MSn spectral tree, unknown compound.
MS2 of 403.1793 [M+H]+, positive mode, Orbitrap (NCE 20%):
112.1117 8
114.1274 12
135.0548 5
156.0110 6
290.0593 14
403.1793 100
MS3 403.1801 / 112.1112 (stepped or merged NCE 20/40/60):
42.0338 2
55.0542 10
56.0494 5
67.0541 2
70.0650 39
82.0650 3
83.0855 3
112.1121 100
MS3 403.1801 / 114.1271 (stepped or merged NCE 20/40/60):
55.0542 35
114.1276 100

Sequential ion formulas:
C20H27N4O3S+, minus C13H13N3O3S gives C7H14N+
C20H27N4O3S+, minus C13H11N3O3S gives C7H16N+
Q: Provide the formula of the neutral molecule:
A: C20H26N4O3S
Q: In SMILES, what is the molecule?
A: CC1CC(C)CN(S(=O)(=O)c2ccc(NC(=O)NCc3cccnc3)cc2)C1
